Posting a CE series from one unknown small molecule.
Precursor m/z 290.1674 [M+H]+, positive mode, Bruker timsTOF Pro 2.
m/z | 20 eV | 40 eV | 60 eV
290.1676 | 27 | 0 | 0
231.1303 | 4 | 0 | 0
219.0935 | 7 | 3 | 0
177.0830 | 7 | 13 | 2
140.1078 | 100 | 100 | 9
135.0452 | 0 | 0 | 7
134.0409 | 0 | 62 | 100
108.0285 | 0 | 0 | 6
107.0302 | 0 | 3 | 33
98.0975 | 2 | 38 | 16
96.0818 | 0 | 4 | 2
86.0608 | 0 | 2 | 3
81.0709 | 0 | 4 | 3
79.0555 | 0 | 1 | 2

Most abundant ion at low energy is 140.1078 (C8H14NO+); at high energy it is 134.0409 (C8H5FN+).
1. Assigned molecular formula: C16H20FN3O
2. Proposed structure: CC(=O)N1CCN(Cc2ccc(F)cc2C#N)C(C)(C)C1
3. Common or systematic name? 2-[(4-acetyl-2,2-dimethylpiperazin-1-yl)methyl]-5-fluorobenzonitrile
